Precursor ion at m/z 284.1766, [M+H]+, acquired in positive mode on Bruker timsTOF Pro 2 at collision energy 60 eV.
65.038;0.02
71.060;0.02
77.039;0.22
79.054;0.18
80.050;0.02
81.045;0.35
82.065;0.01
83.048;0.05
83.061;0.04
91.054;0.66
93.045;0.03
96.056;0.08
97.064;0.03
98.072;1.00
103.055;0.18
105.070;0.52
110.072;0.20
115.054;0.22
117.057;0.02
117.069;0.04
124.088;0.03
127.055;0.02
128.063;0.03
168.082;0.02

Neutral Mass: 283.1685
Formula: C17H21N3O
Fragments: 105.070 C8H9+; 98.072 C4H8N3+; 91.054 C7H7+
Diagnostic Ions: 91.054 = benzyl/tropylium, 77.039 = phenyl
Smiles: Cc1cnn(CC2CC2)c1NC(=O)CCc1ccccc1
